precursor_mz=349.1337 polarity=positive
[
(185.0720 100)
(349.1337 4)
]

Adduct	[M+H]+
Neutral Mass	348.1256
Candidate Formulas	C16H20N4O3S (+2.3 ppm), C8H16F4N8O3 (-5.0 ppm), C13H18F2N4O5 (+5.5 ppm), C9H20F3N6O3P (-6.4 ppm); 86 CHNOPSFCl formulas within 10 ppm
Formula	C16H20N4O3S
Smiles	Cn1ncc(C(=O)N2CCN(S(C)(=O)=O)CC2)c1-c1ccccc1
Name	1-methanesulfonyl-4-(1-methyl-5-phenyl-1H-pyrazole-4-carbonyl)piperazine
Instrument	Bruker timsTOF Pro 2
Collision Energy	stepped 20/40/60 eV
Ccs	175.8
